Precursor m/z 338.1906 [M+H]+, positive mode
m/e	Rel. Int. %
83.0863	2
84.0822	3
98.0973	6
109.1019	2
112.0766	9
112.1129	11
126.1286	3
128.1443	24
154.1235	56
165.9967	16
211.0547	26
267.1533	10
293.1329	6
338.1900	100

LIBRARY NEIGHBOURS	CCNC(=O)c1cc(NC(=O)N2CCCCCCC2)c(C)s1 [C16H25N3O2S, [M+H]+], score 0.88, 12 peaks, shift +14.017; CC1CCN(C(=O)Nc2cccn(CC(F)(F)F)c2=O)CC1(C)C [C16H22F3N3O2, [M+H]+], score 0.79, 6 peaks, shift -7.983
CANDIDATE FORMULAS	C17H27N3O2S (+2.7 ppm), C14H25F2N3O4 (+6.0 ppm), C22H27NS (-9.2 ppm); 30 CHNOPSFCl formulas within 10 ppm
FORMULA	C17H27N3O2S
FRAGMENTS	293.1329 C15H21N2O2S+, 267.1533 C14H23N2OS+, 165.9967 C7H4NO2S+, 154.1235 C9H16NO+, 128.1443 C8H18N+, 112.1129 C7H14N+, 112.0766 C6H10NO+, 98.0973 C6H12N+
SMILES	CCNC(=O)c1cc(NC(=O)N2CCC(C(C)C)CC2)c(C)s1
INSTRUMENT	Bruker timsTOF Pro 2
COLLISION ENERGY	stepped 20/40/60 eV
CCS	191.1
